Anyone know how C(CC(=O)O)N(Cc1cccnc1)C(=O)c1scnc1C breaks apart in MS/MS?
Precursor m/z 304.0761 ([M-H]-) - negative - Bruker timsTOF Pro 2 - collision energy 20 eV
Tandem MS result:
tall, > 30 %: 232.0549. medium, 5–30 %: 98.0064	105.0462	133.0396. short, ≤ 5 %: 70.9953	304.0755.
Ion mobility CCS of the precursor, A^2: 180.1
